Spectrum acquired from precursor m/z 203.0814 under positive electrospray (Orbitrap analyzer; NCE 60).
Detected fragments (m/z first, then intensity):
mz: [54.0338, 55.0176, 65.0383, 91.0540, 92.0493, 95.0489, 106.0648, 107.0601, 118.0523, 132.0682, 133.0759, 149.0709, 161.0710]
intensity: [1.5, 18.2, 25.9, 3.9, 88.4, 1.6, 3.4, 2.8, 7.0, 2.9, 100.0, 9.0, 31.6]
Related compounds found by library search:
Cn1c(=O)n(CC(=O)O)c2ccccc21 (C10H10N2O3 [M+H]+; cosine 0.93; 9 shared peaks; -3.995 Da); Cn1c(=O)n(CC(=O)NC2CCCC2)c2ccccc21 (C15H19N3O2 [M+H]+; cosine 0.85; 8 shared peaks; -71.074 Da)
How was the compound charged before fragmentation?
[M+H-H2O]+
So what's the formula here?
C11H12N2O3
Can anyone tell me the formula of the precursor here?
C11H11N2O2+
What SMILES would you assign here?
OC(=O)CCn1c(=O)n(C)c2ccccc21
